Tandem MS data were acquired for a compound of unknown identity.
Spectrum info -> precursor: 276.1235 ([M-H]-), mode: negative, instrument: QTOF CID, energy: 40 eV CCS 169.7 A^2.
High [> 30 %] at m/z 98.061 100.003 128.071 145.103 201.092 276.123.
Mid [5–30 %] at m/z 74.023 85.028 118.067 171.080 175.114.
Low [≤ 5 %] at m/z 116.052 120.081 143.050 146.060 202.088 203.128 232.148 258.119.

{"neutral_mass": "277.1314", "precursor_ion": "C15H18NO4-", "fragments": "201.092 C13H13O2-, 145.103 C11H13-, 128.071 C6H10NO2-, 100.003 C3H2NO3-, 98.061 C5H8NO-", "neutral_losses": "C2H5NO2 (glycine) to 201.092", "diagnostic_ions": "74.023 = glycinate", "formula": "C15H19NO4", "rdbe": "7", "groups": "carboxylic acid, amide, benzene ring", "smiles": "Cc1ccccc1C1(C(=O)NCC(=O)O)CCOCC1"}
